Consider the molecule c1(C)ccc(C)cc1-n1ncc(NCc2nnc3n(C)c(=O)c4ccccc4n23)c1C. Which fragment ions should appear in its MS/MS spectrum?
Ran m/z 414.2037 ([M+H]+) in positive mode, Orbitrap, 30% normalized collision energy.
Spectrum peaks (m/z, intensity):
<peak_mz>197.1067 201.0765 213.0766 214.1334 397.1764</peak_mz>
<I>3 36 48 100 3</I>
<annotation>"C13H13N2+" "C10H9N4O+" "C11H9N4O+" "C13H16N3+" "C23H21N6O+"</annotation>
